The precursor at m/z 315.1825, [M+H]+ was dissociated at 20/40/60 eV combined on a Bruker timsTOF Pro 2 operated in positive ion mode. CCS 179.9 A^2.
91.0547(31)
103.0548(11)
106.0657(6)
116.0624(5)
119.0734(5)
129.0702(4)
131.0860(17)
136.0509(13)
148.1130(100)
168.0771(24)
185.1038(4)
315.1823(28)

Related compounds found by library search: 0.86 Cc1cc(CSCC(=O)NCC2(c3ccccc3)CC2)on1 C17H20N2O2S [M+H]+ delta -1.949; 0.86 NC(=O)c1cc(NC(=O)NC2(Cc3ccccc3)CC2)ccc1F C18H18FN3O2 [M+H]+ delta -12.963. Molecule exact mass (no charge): 314.1743. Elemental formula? C17H22N4O2. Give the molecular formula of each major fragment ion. 168.0771 C7H10N3O2+; 148.1130 C10H14N+; 136.0509 C6H6N3O+; 131.0860 C10H11+; 91.0547 C7H7+. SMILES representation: C1CC1(CNC(=O)Nc1cnn(CCOC)c1)c1ccccc1. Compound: 1-[1-(2-methoxyethyl)-1H-pyrazol-4-yl]-3-[(1-phenylcyclopropyl)methyl]urea.
